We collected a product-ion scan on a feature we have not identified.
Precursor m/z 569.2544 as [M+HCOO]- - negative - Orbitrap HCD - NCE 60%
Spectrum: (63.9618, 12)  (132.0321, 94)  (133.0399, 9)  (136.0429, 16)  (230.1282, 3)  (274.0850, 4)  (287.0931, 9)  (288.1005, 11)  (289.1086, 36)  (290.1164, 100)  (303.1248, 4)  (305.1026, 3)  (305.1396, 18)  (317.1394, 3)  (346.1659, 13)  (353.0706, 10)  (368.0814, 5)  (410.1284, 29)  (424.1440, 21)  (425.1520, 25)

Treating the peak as [M+HCOO]- leaves a neutral of 569.2544 - 44.9982 = 524.2562 Da.
Accurate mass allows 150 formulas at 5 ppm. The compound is C27H36N6O3S (-1.5 ppm, 13 rings plus double bonds).
Interpreting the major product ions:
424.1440 C21H22N5O3S-, loss of C7H15NO2
410.1284 C20H20N5O3S-, loss of C8H17NO2
368.0814 C17H14N5O3S-, loss of C11H23NO2
353.0706 C17H13N4O3S-, loss of C11H24N2O2
63.9618 O2S-, loss of C28H37N6O3
Answer: Fedratinib; C27H36N6O3S; Cc1cnc(Nc2ccc(OCCN3CCCC3)cc2)nc1Nc1cccc(S(=O)(=O)NC(C)(C)C)c1
Which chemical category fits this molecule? Benzenoids > Benzene and substituted derivatives > Benzenesulfonamides
